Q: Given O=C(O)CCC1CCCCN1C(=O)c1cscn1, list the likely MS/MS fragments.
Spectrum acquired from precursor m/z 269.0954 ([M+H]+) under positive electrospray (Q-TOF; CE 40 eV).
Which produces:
{"mz_array": [81.070, 83.990, 95.086, 111.986, 123.081], "intensity_array": [3, 9, 6, 100, 4], "label": ["C6H9+", "C3H2NS+", "C7H11+", "C4H2NOS+", "C8H11O+"]}
Collision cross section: 154.2
